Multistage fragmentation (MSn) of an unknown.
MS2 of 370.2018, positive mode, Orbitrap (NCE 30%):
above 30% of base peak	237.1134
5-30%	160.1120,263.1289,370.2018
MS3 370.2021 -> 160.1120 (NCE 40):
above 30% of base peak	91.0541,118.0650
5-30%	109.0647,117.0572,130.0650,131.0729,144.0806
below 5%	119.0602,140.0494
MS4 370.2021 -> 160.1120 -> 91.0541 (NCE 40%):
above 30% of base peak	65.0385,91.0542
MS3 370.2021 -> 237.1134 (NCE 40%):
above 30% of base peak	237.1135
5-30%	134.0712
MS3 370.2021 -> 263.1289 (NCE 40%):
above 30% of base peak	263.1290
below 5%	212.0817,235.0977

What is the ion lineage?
C23H24N5+ -(C12H10N4)-> C11H14N+ -(C4H7N)-> C7H7+
C23H24N5+ -(C9H11N)-> C14H13N4+
C23H24N5+ -(C7H9N)-> C16H15N4+
Which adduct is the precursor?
[M+H]+
Formula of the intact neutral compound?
C23H23N5
Give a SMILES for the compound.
Cc1ccccc1N1CCN(c2nccn3nc(-c4ccccc4)cc23)CC1
So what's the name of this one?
1-(2-METHYLPHENYL)-4-{2-PHENYLPYRAZOLO[1,5-A]PYRAZIN-4-YL}PIPERAZINE
